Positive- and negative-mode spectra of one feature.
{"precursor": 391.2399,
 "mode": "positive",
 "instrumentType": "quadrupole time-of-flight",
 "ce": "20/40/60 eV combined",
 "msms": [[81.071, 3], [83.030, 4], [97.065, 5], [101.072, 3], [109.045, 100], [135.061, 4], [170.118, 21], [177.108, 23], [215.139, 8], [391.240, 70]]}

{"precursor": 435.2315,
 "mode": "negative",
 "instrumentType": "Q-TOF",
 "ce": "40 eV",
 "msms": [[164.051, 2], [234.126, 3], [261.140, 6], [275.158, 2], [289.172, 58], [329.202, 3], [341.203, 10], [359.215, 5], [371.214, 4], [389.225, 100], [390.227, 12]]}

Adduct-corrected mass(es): 390.2326 from 391.2399 as [M+H]+; 390.2333 from 435.2315 as [M+HCOO]-.
formula: C22H31FN2O3
fragments: from the [M+HCOO]- precursor, 389.225 C22H30FN2O3-; 359.215 C21H28FN2O2-; 341.203 C21H26FN2O-; 289.172 C17H22FN2O-; 261.140 C15H18FN2O-
smiles: C(C(=O)NC(c1ccc(F)cc1)C1CCCC1)N1CCOC2(CCOCC2)C1
